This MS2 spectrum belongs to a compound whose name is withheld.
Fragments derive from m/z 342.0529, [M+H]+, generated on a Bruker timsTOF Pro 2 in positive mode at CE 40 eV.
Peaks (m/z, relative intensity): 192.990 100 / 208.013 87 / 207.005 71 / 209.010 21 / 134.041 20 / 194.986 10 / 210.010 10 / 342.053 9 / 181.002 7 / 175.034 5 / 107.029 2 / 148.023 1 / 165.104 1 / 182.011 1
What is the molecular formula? C17H12FN3S2. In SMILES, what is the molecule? N#Cc1ccc(F)c(CSc2ncnc3sc4c(c23)CCC4)c1.
